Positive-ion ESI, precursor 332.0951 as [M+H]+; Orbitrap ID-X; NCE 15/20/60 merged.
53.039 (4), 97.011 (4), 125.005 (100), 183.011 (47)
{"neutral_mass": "331.0878", "candidate_formulas": "C17H17NO4S (0.0 ppm), C7H13ClF3N9O (-1.6 ppm), C11H23Cl2N3O2S (-3.0 ppm), C18H18FNS2 (+4.1 ppm), C19H19Cl2N (-4.9 ppm); 34 CHNOPSFCl formulas within 5 ppm", "formula": "C17H17NO4S", "rdbe": "10", "groups": "ester, amide, benzene ring, thiophene", "smiles": "Cc1ccc2c(c1)N(C(=O)COC(=O)c1ccc(C)s1)CCO2"}
